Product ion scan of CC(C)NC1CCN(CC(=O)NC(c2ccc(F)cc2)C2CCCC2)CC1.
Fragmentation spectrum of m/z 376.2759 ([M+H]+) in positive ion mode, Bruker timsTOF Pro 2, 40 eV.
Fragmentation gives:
| m/z | rel. int. | ion |
|---|---|---|
| 81.0700 | 4 | C6H9+ |
| 87.0555 | 2 | C3H7N2O+ |
| 96.0812 | 10 | C6H10N+ |
| 98.0968 | 2 | C6H12N+ |
| 109.0450 | 100 | C7H6F+ |
| 112.1125 | 8 | C7H14N+ |
| 135.0611 | 5 | C9H8F+ |
| 141.1027 | 9 | C7H13N2O+ |
| 155.1550 | 2 | C9H19N2+ |
| 177.1079 | 24 | C12H14F+ |
